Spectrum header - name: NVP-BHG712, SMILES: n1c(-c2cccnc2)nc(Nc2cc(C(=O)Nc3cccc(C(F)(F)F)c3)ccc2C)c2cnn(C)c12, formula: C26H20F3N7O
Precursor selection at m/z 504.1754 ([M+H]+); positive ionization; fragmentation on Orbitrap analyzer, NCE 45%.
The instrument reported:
peak;m/e;rel_int
1;225.1013;4
2;300.1124;2
3;313.1199;2
4;315.1354;100
5;333.1459;2
6;343.1301;33
7;361.1407;36
